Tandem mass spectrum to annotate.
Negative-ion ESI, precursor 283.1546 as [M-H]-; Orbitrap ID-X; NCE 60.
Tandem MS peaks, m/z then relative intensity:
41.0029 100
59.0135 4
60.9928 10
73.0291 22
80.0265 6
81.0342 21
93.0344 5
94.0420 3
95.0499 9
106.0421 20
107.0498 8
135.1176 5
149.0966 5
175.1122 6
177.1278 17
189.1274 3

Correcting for [M-H]-, the parent compound comes out at 283.1546 + 1.0073 = 284.1619 Da.
Even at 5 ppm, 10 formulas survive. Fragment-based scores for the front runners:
C15H24O5 -1.8 ppm, 100%
C9H25N4O4P +1.9 ppm, 78%
C16H25FOS +3.0 ppm, 85%
C8H21FN6O4 +3.7 ppm, 83%
Under C15H24O5, m/z 73.0291 reads as C3H5O2-; under C16H25FOS it has no valid formula.
The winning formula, C15H24O5, shows a -1.8 ppm deviation and RDBE 4.
Diagnostic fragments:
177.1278 C12H17O-, loss of C3H6O4
175.1122 C12H15O-, loss of C3H8O4
107.0498 C7H7O-, loss of C8H16O4
106.0421 C7H6O-, loss of C8H17O4
95.0499 C6H7O-, loss of C9H16O4
81.0342 C5H5O-, loss of C10H18O4
80.0265 C5H4O-, loss of C10H19O4
73.0291 C3H5O2-, loss of C12H18O3
41.0029 C2HO-, loss of C13H22O4
These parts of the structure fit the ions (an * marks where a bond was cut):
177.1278 *CCC(C=CC=CCCC)C(*)CO
73.0291 *CC(=O)OC
Identified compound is (4E,6E)-2-(hydroxymethyl)-3-(3-methoxy-3-oxopropyl)deca-4,6-dienoic acid; C15H24O5; CCCC=CC=CC(CCC(=O)OC)C(CO)C(=O)O
Compound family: Fatty acids and conjugates
